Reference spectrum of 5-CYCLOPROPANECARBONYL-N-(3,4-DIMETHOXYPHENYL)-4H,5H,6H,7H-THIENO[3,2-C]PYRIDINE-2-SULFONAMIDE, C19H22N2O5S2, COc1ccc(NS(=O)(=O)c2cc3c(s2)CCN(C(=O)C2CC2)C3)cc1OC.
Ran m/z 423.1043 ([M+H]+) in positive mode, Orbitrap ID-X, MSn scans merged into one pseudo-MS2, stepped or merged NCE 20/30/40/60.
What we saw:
152.0705 (100), 153.0783 (78), 138.0549 (68), 125.0596 (46), 95.0127 (43), 110.0362 (42), 110.0600 (40), 69.0333 (38), 221.1047 (25), 423.1039 (25), 80.0494 (18), 95.0364 (16), 65.0385 (13), 355.0776 (12), 284.0591 (9), 67.0415 (7)
